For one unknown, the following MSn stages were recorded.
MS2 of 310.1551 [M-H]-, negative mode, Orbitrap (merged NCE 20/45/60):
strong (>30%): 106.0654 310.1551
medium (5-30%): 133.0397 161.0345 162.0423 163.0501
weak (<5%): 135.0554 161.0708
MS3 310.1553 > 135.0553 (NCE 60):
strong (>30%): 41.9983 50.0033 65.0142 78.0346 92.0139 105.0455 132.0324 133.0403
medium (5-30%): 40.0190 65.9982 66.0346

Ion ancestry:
C18H20N3O2- -(C11H13NO)-> C7H7N2O-
FORMULA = C18H21N3O2
SMILES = CN(CCCNc1cccc2c1NC(=O)CO2)c1ccccc1
